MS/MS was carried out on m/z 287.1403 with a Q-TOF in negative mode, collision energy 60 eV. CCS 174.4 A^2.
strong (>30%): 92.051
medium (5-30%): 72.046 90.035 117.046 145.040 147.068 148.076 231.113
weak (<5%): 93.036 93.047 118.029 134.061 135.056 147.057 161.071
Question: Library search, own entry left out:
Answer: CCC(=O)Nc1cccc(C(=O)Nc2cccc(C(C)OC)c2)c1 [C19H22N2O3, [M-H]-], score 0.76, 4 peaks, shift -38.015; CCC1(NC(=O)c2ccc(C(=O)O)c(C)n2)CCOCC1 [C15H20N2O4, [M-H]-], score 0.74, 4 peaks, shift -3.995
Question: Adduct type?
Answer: [M-H]-
Question: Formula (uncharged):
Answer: C16H20N2O3
Question: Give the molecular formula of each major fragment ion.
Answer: 147.068 C9H9NO-, 92.051 C6H6N-, 72.046 C3H6NO-
Question: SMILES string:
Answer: N(C(=O)CC)c1cccc(C(=O)NC2CC3CCC2O3)c1
